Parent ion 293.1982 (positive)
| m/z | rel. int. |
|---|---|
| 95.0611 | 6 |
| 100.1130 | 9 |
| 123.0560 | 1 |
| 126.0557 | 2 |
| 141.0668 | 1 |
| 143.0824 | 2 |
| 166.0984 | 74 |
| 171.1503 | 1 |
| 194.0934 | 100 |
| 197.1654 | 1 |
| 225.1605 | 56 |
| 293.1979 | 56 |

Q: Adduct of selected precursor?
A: [M+H]+
Q: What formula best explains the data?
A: C15H24N4O2
Q: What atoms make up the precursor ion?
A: C15H25N4O2+
Q: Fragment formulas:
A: 225.1605 C12H21N2O2+; 194.0934 C9H12N3O2+; 166.0984 C8H12N3O+; 100.1130 C6H14N+; 95.0611 C5H7N2+
Q: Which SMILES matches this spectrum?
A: CC(C(=O)N(C)CC(=O)N1CCCC1(C)C)n1cccn1
Q: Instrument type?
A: Bruker timsTOF Pro 2
Q: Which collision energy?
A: 20 eV
Q: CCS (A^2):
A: 167.0
